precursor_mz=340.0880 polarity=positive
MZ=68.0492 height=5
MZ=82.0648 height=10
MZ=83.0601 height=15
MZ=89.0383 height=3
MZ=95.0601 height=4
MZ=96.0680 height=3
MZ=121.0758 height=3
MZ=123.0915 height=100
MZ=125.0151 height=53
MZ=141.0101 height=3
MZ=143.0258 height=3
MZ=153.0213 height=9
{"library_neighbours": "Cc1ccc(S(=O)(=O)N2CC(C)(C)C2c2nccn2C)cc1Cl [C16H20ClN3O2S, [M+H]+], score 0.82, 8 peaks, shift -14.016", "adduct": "[M+H]+", "neutral_mass": "339.0808", "candidate_formulas": "C15H18ClN3O2S (-0.3 ppm), C12H21NO6S2 (-0.9 ppm), C11H16F6NO2P (-4.6 ppm); 47 CHNOPSFCl formulas within 5 ppm", "formula": "C15H18ClN3O2S", "smiles": "Cc1c(Cl)cccc1S(=O)(=O)N1CC(Cn2ccnc2C)C1", "name": "1-{[1-(3-chloro-2-methylbenzenesulfonyl)azetidin-3-yl]methyl}-2-methyl-1H-imidazole", "instrument": "Orbitrap ID-X", "collision_energy": "NCE 60"}
